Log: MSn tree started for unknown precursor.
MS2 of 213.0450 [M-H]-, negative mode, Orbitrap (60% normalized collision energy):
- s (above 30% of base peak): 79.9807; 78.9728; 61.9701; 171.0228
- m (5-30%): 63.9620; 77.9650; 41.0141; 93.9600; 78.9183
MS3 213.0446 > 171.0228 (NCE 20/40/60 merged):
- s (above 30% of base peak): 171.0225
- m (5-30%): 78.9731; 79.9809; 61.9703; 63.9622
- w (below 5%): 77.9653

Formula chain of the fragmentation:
C7H9N4O2S- -(CH2N2)-> C6H7N2O2S-
Based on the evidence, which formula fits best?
C7H10N4O2S
Name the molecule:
sulfaguanidine
Structure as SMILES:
NC(N)=NS(=O)(=O)c1ccc(N)cc1
